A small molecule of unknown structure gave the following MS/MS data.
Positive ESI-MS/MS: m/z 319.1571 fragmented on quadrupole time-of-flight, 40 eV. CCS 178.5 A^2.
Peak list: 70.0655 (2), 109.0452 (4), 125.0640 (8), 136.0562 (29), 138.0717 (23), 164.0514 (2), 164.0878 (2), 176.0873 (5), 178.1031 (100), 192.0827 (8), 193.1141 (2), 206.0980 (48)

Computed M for [M+H]+: 319.1571 - 1.0073 = 318.1498
Within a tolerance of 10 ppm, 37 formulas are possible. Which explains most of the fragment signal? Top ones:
C15H26O5S -0.9 ppm, 75%
C16H19FN4O2 +1.9 ppm, 100%
C11H20ClFN8 +4.6 ppm, 77%
C9H16F2N10O +6.8 ppm, 100%
C11H22N6O3S +7.6 ppm, 77%
Coverage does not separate C16H19FN4O2 from C9H16F2N10O; the formula is C16H19FN4O2 (+1.9 ppm, RDBE 9).
Explaining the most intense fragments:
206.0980 C12H13FNO+, loss of C4H7N3O
192.0827 C11H11FNO+, loss of C5H9N3O
178.1031 C11H13FN+, loss of C5H7N3O2
176.0873 C11H11FN+, loss of C5H9N3O2
138.0717 C8H9FN+, loss of C8H11N3O2
136.0562 C8H7FN+, loss of C8H13N3O2
125.0640 C7H8FN+, loss of C9H12N3O2
All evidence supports C16H19FN4O2 with the connectivity Cc1ccc(F)c(N2CCCC(n3cc(CCO)nn3)C2=O)c1.
